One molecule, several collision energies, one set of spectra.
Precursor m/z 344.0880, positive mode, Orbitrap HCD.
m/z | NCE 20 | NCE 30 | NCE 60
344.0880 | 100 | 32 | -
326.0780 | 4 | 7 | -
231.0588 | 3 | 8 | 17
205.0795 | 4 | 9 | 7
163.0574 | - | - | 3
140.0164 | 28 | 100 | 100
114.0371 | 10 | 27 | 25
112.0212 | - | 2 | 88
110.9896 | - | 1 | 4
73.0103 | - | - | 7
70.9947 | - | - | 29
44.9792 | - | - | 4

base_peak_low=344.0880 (C17H18N3OS2+); base_peak_high=140.0164 (C6H6NOS+)
Which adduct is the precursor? [M+H]+. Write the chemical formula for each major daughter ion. 231.0588 C12H11N2OS+; 140.0164 C6H6NOS+; 114.0371 C5H8NS+; 112.0212 C5H6NS+. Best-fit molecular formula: C17H17N3OS2. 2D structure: c1cc(C)ccc1-c1nc(NC(=O)c2sc(C)nc2C)sc1C.
